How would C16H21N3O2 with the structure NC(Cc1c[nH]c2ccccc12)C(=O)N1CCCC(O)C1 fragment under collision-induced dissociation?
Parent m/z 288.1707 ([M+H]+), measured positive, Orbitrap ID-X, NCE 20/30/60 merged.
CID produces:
- strong: 84.0807 [C5H10N+] / 102.0913 [C5H12NO+] / 128.0707 [C6H10NO2+] / 132.0806 [C9H10N+] / 159.0917 [C10H11N2+] / 271.1447 [C16H19N2O2+]
- medium: 100.0757 [C5H10NO+] / 130.0650 [C9H8N+] / 142.0650 [C10H8N+] / 157.0973 [C7H13N2O2+] / 170.0602 [C11H8NO+] / 288.1712 [C16H22N3O2+]
